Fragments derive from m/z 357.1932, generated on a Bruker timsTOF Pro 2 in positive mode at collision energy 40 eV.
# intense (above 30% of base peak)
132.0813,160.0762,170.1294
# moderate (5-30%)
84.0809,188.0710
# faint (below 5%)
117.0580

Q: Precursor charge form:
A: [M+H]+
Q: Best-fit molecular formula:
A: C19H24N4O3
Q: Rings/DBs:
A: 10
Q: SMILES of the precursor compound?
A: C1CC(N2CCNC2=O)CN(C(=O)CN2C(=O)CCc3ccccc32)C1
